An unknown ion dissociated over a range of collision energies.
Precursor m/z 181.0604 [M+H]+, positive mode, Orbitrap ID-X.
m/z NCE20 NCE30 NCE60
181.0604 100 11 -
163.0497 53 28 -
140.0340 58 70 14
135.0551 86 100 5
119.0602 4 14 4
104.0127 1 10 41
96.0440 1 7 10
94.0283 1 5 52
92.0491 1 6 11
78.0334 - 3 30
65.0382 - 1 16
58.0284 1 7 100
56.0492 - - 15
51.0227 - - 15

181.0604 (C8H9N2O3+) is most intense at low collision energy but is overtaken by 58.0284 (C2H4NO+) at high collision energy.
Fragments	163.0497 C8H7N2O2+, 135.0551 C7H7N2O+, 119.0602 C7H7N2+, 104.0127 C6H2NO+, 94.0283 C5H4NO+, 92.0491 C6H6N+, 78.0334 C5H4N+, 58.0284 C2H4NO+
Formula	C8H8N2O3
Smiles	CNC(=O)c1cccc(C(=O)O)n1
Name	6-(methylcarbamoyl)pyridine-2-carboxylic acid
